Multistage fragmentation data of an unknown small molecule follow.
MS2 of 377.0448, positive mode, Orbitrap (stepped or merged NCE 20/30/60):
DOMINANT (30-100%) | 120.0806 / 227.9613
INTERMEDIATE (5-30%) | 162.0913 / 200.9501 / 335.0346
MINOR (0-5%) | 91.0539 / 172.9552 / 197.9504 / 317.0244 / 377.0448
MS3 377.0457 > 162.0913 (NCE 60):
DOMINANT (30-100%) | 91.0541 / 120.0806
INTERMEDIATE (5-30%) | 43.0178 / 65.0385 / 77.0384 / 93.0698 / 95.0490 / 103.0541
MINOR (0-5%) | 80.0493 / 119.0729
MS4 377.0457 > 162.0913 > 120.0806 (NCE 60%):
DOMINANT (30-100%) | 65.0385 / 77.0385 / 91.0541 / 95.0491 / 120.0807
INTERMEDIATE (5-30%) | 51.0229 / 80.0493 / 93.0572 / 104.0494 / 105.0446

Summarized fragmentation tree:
C18H15Cl2N2O3+ -(C8H3Cl2NO2)-> C10H12NO+ -(C2H2O)-> C8H10N+
Q: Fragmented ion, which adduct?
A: [M+H]+
Q: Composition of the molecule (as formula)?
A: C18H14Cl2N2O3
Q: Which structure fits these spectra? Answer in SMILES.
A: CC(=O)N(CN1C(=O)c2cc(Cl)c(Cl)cc2C1=O)c1ccccc1C
